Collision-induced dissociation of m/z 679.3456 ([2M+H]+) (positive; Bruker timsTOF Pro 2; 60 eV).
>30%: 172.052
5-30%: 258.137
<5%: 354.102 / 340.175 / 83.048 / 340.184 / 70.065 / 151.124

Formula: C18H21N5O2
Fragments: 258.137 C13H16N5O+; 172.052 C9H6N3O+; 83.048 C5H7O+
Rdbe: 11
Smiles: CC1CC1C(=O)NC1CCN(C(=O)c2ccc(-c3ncn[nH]3)cc2)C1
